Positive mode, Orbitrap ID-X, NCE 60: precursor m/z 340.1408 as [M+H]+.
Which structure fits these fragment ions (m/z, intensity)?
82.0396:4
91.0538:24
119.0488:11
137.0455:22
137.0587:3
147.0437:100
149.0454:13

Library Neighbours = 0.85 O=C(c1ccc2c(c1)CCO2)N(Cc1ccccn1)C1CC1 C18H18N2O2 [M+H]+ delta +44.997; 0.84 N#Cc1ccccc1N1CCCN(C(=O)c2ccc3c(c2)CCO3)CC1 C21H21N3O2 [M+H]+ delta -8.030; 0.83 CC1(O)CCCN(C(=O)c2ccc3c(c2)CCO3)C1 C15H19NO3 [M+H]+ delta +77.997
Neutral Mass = 339.1331
Formula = C17H17N5O3
Fragments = 149.0454 C6H5N4O+, 147.0437 C9H7O2+, 137.0455 C5H5N4O+, 119.0488 C8H7O+, 91.0538 C7H7+
Rdbe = 12
Smiles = CCOc1nccn2c(CNC(=O)c3ccc(C(C)=O)cc3)nnc12
